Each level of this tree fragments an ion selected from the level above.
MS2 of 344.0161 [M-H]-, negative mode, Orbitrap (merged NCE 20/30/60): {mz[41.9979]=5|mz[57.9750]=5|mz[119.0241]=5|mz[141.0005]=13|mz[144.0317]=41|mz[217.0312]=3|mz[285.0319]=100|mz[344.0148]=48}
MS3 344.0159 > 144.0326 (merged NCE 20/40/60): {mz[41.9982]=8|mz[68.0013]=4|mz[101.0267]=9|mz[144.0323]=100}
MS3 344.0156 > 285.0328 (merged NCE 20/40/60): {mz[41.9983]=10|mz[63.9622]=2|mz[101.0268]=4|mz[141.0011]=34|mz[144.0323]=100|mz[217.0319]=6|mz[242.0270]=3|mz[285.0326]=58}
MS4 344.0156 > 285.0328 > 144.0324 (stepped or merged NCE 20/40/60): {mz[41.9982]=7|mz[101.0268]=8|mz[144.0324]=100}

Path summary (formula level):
C15H10N3O3S2- -(CHNS)-> C14H9N2O3S-
Which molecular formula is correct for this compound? C15H11N3O3S2
Compound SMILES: n1ncsc1NC(=O)c1ccc(S(=O)(=O)c2ccccc2)cc1
